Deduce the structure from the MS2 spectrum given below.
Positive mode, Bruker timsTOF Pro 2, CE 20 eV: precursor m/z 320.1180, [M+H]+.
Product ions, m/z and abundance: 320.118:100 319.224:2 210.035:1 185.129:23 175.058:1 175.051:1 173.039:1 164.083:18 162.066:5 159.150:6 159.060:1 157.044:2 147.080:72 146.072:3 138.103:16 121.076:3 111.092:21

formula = C14H17N5O2S
smiles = CCn1cc(S(=O)(=O)Nc2ccc3[nH]c(C)nc3c2)nc1C
